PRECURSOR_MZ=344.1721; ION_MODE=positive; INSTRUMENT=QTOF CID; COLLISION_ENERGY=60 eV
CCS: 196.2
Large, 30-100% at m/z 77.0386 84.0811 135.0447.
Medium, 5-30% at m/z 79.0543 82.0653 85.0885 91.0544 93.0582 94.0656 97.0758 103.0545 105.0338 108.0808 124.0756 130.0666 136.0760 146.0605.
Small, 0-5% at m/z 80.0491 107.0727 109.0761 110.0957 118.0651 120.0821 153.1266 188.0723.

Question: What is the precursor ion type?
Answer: [M+H]+
Question: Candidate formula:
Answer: C17H21N5O3
Question: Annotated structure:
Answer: Cc1c(C(=O)NCc2cccc3c2OCO3)nnn1C1CCNCC1
